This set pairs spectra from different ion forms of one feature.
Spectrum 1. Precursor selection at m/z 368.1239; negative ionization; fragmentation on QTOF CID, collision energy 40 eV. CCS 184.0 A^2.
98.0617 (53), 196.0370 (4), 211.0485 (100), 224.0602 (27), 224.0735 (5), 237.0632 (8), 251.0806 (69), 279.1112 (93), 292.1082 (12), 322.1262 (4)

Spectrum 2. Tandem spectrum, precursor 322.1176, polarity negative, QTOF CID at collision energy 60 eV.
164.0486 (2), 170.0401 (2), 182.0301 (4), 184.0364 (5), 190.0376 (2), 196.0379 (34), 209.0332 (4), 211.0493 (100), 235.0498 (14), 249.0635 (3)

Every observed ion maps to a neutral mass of 323.1257 from 368.1239 as [M+HCOO]-; 323.1249 from 322.1176 as [M-H]-.
1. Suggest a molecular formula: C16H16F3N3O
2. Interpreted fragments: from the [M+HCOO]- precursor, 279.1112 C15H14F3N2-; 251.0806 C13H10F3N2-; 237.0632 C12H8F3N2-; 211.0485 C10H6F3N2-; 98.0617 C5H8NO-
3. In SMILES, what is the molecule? CC1CN(c2ccnc3cc(C(F)(F)F)ccc23)CC1C(N)=O
